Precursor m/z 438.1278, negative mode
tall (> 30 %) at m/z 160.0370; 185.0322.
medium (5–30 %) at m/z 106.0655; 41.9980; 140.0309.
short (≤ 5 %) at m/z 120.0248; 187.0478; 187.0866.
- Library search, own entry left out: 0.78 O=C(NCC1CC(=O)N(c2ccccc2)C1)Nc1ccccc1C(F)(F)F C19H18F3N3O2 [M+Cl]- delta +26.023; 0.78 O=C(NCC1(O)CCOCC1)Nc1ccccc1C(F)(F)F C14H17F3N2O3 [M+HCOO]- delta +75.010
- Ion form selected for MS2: [M+HCOO]-
- Candidate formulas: C9H16F5N9O3 (-0.1 ppm), C19H18F3N3O3 (-1.1 ppm), C14H30ClFNO4PS (-2.5 ppm), C11H25FN3O9P (-4.2 ppm), C13H23ClF3N3O5 (+4.5 ppm); 70 CHNOPSFCl formulas within 5 ppm
- Chemical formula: C19H18F3N3O3
- Give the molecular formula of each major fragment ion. 41.9980 CNO-
- In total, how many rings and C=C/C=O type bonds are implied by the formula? 11
- Groups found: urea; carbamate; benzene ring; trifluoromethyl
- Canonical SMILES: Cc1ccc(N2CC(CNC(=O)Nc3ccccc3C(F)(F)F)OC2=O)cc1
- Instrument: Orbitrap ID-X
- Collision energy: NCE 60%
